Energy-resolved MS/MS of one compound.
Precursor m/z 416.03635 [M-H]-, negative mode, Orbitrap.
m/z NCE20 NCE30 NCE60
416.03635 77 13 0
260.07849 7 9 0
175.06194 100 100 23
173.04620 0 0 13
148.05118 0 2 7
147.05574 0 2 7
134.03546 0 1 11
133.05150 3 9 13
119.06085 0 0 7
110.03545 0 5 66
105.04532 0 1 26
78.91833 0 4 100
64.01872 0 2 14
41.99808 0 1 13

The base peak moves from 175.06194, C8H7N4O-, at the lowest energy to 78.91833, Br-, at the highest.
formula	C17H16BrN5O3
smiles	Cc1c(C(=O)NCC(O)c2cccc(Br)c2)cnn1-c1ccc(=O)[nH]n1
